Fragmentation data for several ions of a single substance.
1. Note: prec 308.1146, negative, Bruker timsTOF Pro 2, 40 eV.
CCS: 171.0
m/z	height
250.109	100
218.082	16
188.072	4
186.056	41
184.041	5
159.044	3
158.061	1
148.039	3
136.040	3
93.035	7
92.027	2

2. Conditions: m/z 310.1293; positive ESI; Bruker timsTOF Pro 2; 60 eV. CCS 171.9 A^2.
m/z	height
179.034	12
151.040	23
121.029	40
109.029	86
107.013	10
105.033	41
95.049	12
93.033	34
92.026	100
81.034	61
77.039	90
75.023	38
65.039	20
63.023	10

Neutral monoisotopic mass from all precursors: 309.1219 from 308.1146 as [M-H]-, 309.1220 from 310.1293 as [M+H]+.
What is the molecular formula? C15H19NO6. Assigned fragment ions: from the [M-H]- precursor, 250.109 C13H16NO4-; 218.082 C12H12NO3-; 186.056 C11H8NO2-; 184.041 C11H6NO2-; 93.035 C6H5O-. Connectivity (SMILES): C1(OC)CN(C(=O)c2cccc(OCC(=O)O)c2)CC1OC. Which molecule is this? 2-{3-[(3R,4S)-3,4-dimethoxypyrrolidine-1-carbonyl]phenoxy}acetic acid.
